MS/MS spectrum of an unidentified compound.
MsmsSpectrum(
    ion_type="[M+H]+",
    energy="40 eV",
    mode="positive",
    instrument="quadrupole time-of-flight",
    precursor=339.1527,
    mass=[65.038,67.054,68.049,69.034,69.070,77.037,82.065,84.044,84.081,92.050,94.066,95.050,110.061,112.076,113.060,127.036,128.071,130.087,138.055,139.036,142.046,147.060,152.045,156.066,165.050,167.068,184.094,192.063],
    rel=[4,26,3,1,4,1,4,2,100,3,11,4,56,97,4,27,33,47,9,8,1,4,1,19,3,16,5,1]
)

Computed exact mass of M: 338.1442
Which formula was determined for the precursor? C17H21F2N2O3+
Fragmentation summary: 130.087 C6H12NO2+; 128.071 C6H10NO2+; 112.076 C6H10NO+; 110.061 C6H8NO+; 84.081 C5H10N+
Annotate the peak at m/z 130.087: C6H12NO2+
What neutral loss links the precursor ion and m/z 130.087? C11H9F2NO
Notable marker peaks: 84.081 = tetrahydropyridinium (piperidine type)
Which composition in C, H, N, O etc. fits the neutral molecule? C17H20F2N2O3
Note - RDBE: 8
Substructures: carboxylic acid; urea; benzene ring; piperidine; aryl fluoride
Compound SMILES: O=C(O)C1CCN(C(=O)NCC2(c3ccc(F)cc3F)CC2)CC1
